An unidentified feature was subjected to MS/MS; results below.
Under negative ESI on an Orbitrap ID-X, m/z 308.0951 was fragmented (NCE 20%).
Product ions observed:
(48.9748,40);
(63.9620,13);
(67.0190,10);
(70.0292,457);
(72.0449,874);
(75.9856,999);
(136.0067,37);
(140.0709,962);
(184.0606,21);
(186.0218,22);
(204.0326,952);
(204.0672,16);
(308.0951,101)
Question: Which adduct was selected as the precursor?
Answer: [M-H]-
Question: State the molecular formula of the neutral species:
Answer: C15H19NO4S
Question: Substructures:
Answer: alcohol, sulfonamide, benzene ring, furan
Question: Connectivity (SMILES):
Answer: CC(O)(CNS(=O)(=O)CCc1ccccc1)c1ccco1
